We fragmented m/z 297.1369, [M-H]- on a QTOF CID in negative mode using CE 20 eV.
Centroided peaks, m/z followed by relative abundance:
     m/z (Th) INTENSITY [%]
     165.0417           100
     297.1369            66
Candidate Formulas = C10H24Cl2N6 (+0.8 ppm), C11H21F3N4S (+0.9 ppm), C16H18N4O2 (+4.0 ppm), C16H26OS2 (+5.6 ppm), C14H28Cl2O2 (-8.2 ppm); 29 CHNOPSFCl formulas within 10 ppm
Formula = C16H18N4O2
Precursor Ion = C16H17N4O2-
Fragments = 165.0417 C6H5N4O2-
Rdbe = 10
Groups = amide, benzene ring, pyrazole
Smiles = NC(=O)Cn1cc(NC(=O)Cc2ccc3c(c2)CCC3)cn1
